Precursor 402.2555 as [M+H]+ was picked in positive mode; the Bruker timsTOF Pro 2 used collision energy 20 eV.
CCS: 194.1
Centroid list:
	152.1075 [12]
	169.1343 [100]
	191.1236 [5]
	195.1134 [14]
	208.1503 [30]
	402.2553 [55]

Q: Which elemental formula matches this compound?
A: C23H32FN3O2
Q: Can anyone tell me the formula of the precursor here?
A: C23H33FN3O2+
Q: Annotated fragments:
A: 208.1503 C13H19FN+; 195.1134 C10H15N2O2+; 169.1343 C9H17N2O+
Q: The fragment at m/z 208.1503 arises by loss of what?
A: C10H14N2O2
Q: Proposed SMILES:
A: O=C(NCC1(c2cccc(F)c2)CCCCC1)NC1CCN(C(=O)C2CC2)CC1
Q: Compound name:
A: 1-(1-cyclopropanecarbonylpiperidin-4-yl)-3-{[1-(3-fluorophenyl)cyclohexyl]methyl}urea
